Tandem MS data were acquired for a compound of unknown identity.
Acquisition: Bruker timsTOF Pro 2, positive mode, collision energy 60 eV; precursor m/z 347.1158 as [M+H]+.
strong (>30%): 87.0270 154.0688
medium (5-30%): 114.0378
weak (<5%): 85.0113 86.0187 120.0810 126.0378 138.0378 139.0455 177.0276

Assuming [M+H]+, subtracting the adduct gives 347.1158 - 1.0073 = 346.1085 Da for the neutral.
At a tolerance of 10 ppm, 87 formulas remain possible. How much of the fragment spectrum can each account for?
C14H17F3N4OS +2.9 ppm, 100%
C14H20F2N4S2 -3.5 ppm, 100%
C12H14N10OS +3.6 ppm, 100%
Tie-break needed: C14H17F3N4OS = C14H20F2N4S2 on fragment coverage. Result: C14H17F3N4OS (+2.9 ppm, RDBE 7).
Major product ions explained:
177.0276 C6H4F3N2O+, loss of C8H14N2S
154.0688 C8H12NS+, loss of C6H6F3N3O
These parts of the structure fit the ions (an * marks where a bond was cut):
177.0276 *C(=O)c1cc(C(F)(F)F)n(C)n1
154.0688 *C(C)(C)c1nc(C)c(C)s1
Structure: Cc1nc(C(C)(C)NC(=O)c2cc(C(F)(F)F)n(C)n2)sc1C (C14H17F3N4OS).
